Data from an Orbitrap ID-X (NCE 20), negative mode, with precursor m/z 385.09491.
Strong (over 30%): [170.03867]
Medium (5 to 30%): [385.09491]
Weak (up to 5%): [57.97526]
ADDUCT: [M-H]-
FORMULA: C16H17F3N4O2S
RDBE: 9
SMILES: CC(NC(=O)Nc1nnc(C2CCCO2)s1)c1cccc(C(F)(F)F)c1
